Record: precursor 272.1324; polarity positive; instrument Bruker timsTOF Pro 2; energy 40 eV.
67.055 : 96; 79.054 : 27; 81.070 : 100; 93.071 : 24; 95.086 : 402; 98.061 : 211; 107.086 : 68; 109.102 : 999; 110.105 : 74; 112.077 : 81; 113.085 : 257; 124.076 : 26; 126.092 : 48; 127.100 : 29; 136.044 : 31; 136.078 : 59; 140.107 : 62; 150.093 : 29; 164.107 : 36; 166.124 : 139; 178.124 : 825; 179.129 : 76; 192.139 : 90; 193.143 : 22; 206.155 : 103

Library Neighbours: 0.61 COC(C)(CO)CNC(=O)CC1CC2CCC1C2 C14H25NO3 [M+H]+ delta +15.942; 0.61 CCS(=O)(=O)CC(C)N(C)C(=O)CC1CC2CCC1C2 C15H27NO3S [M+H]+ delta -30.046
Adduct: [M+H]+
Formula: C13H21NO3S
Groups: amide, sulfone
Smiles: CN(C(=O)CC1CC2CCC1C2)C1CS(=O)(=O)C1
